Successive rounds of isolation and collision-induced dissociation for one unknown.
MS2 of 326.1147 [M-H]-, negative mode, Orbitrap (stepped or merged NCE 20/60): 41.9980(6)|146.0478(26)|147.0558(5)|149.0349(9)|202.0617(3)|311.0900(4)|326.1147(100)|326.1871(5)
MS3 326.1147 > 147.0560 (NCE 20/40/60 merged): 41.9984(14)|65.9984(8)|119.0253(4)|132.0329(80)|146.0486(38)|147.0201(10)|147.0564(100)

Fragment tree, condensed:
C17H16N3O4- -(C9H9NO3)-> C8H7N2O-
Question: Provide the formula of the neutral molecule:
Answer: C17H17N3O4
Question: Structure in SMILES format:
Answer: Cn1c(=O)[nH]c2ccc(C(=O)N3CCOC(c4ccco4)C3)cc21
